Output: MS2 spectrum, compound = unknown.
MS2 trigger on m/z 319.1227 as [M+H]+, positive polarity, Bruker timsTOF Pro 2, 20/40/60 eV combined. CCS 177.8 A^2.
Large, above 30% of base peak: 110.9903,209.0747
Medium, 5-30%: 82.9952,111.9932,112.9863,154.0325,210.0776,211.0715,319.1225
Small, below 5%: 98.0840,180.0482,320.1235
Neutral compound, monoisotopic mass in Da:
318.1150
Fragment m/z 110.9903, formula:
C5H3OS+
Precursor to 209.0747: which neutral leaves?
C5H6N2O
Anyone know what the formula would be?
C15H18N4O2S
Anyone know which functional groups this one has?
amide; tertiary amine; piperazine; thiophene
Molecular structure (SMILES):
O=C(c1ccsc1)N1CCN(Cc2nnc(C3CC3)o2)CC1
